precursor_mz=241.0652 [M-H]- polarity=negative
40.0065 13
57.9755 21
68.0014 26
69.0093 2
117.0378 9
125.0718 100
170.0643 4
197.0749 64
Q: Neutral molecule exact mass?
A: 242.0725
Q: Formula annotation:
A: C10H14N2O3S
Q: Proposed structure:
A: CC(C)(C)C(=O)Nc1nc(CC(=O)O)cs1
Q: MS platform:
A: Orbitrap ID-X, MSn scans merged into one pseudo-MS2
Q: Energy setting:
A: merged NCE 15/20/40/60
